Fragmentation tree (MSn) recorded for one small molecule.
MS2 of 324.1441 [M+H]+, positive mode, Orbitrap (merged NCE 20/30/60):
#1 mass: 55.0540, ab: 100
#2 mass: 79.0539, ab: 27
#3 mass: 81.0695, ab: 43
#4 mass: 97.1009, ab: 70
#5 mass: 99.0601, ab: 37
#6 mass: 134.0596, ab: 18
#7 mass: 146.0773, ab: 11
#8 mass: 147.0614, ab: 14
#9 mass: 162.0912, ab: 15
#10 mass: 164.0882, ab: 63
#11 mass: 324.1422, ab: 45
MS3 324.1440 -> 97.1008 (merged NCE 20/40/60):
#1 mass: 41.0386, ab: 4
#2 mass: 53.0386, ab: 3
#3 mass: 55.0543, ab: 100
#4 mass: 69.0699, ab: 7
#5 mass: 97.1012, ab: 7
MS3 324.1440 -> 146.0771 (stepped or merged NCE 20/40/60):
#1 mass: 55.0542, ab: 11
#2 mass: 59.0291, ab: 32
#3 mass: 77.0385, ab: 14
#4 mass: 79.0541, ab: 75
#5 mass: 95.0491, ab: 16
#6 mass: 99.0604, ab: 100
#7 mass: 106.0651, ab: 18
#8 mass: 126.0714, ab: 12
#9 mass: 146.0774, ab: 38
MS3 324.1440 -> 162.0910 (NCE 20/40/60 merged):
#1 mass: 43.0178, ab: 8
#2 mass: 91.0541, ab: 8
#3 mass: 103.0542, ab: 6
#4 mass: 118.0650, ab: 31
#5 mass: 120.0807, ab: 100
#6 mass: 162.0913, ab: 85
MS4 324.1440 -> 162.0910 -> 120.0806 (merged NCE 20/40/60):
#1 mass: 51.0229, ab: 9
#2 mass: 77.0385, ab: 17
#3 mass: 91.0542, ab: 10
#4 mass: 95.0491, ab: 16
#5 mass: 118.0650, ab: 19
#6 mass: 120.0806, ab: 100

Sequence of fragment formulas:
C14H24F2NO3S+ -(C7H11F2NO3S)-> C7H13+
C14H24F2NO3S+ -(C7H14O3S)-> C7H10F2N+
Formula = C14H23F2NO3S
Smiles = O=C(NS(=O)(=O)CC1CCCCC1)C1CCCC1C(F)F
